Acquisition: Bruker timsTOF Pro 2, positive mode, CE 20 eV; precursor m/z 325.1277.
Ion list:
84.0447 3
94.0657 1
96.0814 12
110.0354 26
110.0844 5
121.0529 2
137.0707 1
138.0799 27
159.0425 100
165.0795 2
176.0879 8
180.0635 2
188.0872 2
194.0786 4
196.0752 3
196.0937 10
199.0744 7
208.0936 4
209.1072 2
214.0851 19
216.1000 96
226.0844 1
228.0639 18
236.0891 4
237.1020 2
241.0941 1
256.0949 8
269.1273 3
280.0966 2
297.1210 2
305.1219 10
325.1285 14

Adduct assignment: [M+H]+. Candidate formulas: C12H25ClN4S2 (-1.5 ppm), C15H15F3N4O (+1.9 ppm), C7H19F3N6O3S (+3.9 ppm), C13H20N6S2 (+4.1 ppm), C12H19F3N4OS (-8.5 ppm); 53 CHNOPSFCl formulas within 10 ppm. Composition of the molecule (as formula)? C15H15F3N4O. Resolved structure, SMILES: C(c1ccccc1C(F)(F)F)N(C(=O)c1n[nH]nc1C)C1CC1. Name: N-cyclopropyl-5-methyl-N-{[2-(trifluoromethyl)phenyl]methyl}-2H-1,2,3-triazole-4-carboxamide.
